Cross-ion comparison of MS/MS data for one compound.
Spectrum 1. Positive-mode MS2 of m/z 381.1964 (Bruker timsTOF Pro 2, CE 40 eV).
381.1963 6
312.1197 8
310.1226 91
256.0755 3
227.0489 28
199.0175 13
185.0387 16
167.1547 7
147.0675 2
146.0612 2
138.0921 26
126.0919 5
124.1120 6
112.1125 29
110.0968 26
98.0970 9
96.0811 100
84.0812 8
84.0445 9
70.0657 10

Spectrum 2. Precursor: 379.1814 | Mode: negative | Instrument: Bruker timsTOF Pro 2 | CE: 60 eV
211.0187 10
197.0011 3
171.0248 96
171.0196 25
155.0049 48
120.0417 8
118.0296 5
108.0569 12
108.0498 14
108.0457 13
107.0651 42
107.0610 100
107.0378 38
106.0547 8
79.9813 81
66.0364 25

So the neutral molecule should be 380.1891 from 381.1964 as [M+H]+; 380.1887 from 379.1814 as [M-H]-.
1. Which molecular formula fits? C18H28N4O3S
2. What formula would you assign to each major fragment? from the [M-H]- precursor, 108.0457 C6H6NO-, 107.0610 C6H7N2-, 106.0547 C6H6N2-, 79.9813 H2NO2S-, 66.0364 C4H4N-
3. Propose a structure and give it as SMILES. NS(=O)(=O)c1cccc(NC(=O)CCN2CCC(N3CCCC3)CC2)c1
